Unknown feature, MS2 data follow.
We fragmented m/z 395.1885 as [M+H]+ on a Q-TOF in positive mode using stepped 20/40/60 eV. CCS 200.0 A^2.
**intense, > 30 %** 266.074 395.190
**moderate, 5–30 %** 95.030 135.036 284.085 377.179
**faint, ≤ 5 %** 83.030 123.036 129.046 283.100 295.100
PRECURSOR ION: C22H24FN4O2+
FRAGMENTS: 377.179 C22H22FN4O+; 295.100 C16H12FN4O+; 284.085 C15H11FN3O2+; 266.074 C15H9FN3O+; 95.030 C6H4F+
NEUTRAL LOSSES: H2O (water) to 377.179
FORMULA: C22H23FN4O2
RDBE: 13
GROUPS: amide, alcohol, benzene ring, piperidine, aryl fluoride
SMILES: CC(O)C1CCN(C(=O)c2nc(-c3ccccc3)n(-c3ccc(F)cc3)n2)CC1
NAME: (1R)-1-{1-[1-(4-fluorophenyl)-5-phenyl-1H-1,2,4-triazole-3-carbonyl]piperidin-4-yl}ethan-1-ol
